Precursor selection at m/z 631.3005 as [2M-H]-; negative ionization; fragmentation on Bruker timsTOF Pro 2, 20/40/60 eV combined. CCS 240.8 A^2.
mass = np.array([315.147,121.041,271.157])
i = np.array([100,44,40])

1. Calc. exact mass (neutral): 316.1535
2. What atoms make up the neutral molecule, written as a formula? C16H20N4O3
3. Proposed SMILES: OC(=O)c1cccc(C(=O)NC(CC)c2c(C)nn(C)c2C)n1
